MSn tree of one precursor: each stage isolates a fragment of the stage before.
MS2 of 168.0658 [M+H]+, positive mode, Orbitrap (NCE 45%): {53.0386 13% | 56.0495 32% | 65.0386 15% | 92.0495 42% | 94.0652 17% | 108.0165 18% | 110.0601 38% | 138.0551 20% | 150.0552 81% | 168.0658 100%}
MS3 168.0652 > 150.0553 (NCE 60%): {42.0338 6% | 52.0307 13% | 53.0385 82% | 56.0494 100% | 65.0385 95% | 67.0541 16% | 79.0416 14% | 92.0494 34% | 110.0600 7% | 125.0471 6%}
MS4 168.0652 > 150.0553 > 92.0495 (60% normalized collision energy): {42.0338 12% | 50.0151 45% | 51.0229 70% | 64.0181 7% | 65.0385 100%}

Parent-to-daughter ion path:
C8H10NO3+ -(H2O)-> C8H8NO2+ -(C2H2O2)-> C6H6N+
- So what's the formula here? C8H9NO3
- What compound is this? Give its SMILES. O=c1c(C(=O)O)ccc(C)n1C
